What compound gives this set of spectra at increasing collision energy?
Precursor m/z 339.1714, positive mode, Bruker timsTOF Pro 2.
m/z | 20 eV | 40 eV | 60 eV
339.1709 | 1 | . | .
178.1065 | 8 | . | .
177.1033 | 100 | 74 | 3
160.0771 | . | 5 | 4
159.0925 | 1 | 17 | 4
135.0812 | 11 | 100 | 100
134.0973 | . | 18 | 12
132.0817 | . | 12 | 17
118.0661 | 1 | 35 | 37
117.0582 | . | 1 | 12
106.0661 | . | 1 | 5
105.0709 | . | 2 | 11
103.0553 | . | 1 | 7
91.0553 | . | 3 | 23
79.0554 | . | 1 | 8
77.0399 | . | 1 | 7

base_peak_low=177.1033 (C10H13N2O+); base_peak_high=135.0812 (C9H11O+)
What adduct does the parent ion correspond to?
[M+H]+
Interpreted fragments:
177.1033 C10H13N2O+; 159.0925 C10H11N2+; 135.0812 C9H11O+; 134.0973 C9H12N+; 132.0817 C9H10N+; 118.0661 C8H8N+; 117.0582 C8H7N+; 105.0709 C8H9+
Chemical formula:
C20H22N2O3
Annotated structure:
COc1ccc(CC(=O)N2CC(C)NC(=O)c3ccccc32)c(C)c1
